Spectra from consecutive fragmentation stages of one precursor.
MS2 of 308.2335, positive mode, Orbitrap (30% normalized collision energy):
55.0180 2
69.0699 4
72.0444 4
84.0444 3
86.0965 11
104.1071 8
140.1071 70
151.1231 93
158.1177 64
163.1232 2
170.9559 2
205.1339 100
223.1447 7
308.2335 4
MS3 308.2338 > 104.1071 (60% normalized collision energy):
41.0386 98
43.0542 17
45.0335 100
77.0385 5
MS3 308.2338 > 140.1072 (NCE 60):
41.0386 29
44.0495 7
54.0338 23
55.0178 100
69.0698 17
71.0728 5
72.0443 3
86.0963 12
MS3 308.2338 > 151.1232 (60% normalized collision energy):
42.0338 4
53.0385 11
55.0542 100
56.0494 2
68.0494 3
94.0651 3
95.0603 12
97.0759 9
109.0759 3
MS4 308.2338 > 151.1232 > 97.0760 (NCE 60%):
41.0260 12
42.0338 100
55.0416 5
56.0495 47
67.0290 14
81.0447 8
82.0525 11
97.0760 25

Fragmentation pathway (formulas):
C17H30N3O2+ -(C12H16N2O)-> C5H14NO+
C17H30N3O2+ -(C9H16N2O)-> C8H14NO+
C17H30N3O2+ -(C8H15NO2)-> C9H15N2+ -(C4H6)-> C5H9N2+
Adduct	[M+H]+
Formula	C17H29N3O2
Smiles	C=C(C)Cc1c(C)nn(CCC(=O)NC(CO)C(C)C)c1C
